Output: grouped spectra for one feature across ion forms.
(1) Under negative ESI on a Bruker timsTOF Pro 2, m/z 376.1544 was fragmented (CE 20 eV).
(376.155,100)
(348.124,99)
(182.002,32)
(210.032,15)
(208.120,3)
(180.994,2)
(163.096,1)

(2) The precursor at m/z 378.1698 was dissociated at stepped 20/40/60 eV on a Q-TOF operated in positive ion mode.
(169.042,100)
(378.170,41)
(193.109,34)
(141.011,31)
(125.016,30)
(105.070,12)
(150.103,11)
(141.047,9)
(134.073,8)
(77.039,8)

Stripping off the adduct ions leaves 377.1617 from 376.1544 as [M-H]-, 377.1625 from 378.1698 as [M+H]+.
formula: C18H24ClN5O2
fragments: from the [M-H]- precursor, 348.124 C16H19ClN5O2-, 210.032 C10H9ClNO2-, 182.002 C8H5ClNO2-
name: N-[(4-chloro-2-ethoxyphenyl)methyl]-4-(4-methyl-4H-1,2,4-triazol-3-yl)piperidine-1-carboxamide
smiles: N(Cc1ccc(Cl)cc1OCC)C(=O)N1CCC(c2nncn2C)CC1
